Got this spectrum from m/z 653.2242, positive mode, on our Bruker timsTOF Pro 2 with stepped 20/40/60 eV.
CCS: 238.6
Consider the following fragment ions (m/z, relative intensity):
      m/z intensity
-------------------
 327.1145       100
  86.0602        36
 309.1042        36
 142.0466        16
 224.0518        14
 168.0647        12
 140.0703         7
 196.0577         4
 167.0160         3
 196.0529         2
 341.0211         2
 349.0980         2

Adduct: [2M+H]+
Formula: C15H16F2N2O4
Rdbe: 8
Groups: carboxylic acid, amide, lactam, benzene ring, aryl fluoride
Name: 4-{[1-(3,5-difluorophenyl)-5-oxopyrrolidin-3-yl]formamido}butanoic acid
Smiles: C(CNC(=O)C1CC(=O)N(c2cc(F)cc(F)c2)C1)CC(=O)O
